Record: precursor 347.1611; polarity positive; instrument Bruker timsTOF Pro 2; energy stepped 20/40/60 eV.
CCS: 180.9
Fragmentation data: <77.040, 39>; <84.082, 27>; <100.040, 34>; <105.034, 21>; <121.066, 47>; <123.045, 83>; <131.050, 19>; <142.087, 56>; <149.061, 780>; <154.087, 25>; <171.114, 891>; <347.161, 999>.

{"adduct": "[M+H]+", "precursor_ion": "C18H23N2O5+", "fragments": "171.114 C8H15N2O2+, 149.061 C9H9O2+, 142.087 C7H12NO2+, 123.045 C7H7O2+, 121.066 C8H9O+", "formula": "C18H22N2O5", "groups": "amide, carbamate, benzene ring, pyrrolidine", "smiles": "O=C(Cc1ccc2c(c1)OCCO2)N1CCC(CN2CCOC2=O)C1"}
